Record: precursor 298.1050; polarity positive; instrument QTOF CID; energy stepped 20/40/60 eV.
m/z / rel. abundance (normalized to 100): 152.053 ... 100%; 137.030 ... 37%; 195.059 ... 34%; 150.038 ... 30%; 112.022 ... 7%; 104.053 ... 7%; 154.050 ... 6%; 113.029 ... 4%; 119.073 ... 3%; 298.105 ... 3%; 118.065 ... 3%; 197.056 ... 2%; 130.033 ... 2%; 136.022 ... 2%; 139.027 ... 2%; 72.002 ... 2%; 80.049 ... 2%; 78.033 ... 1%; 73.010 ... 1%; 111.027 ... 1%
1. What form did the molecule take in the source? [M+H]+
2. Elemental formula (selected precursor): C13H20N3OS2+
3. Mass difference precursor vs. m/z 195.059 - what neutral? C4H9NS
4. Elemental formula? C13H19N3OS2
5. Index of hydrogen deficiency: 6
6. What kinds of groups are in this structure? urea, thioether, thiazole
7. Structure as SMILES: Cc1csc(C(NC(=O)N2CCSCC2)C2CC2)n1
